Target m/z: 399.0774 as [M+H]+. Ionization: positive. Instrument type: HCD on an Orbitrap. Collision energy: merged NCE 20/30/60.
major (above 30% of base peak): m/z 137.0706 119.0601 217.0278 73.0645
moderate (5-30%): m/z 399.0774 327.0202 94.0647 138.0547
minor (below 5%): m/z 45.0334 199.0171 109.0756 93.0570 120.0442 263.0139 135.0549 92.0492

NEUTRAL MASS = 398.0703
FRAGMENTS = 137.0706 C7H9N2O+, 119.0601 C7H7N2+, 73.0645 C4H9O+
FORMULA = C17H19ClN2O5S
SMILES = COCC(C)Oc1ccc(Cl)cc1S(=O)(=O)NC(=O)c1ccnc(C)c1
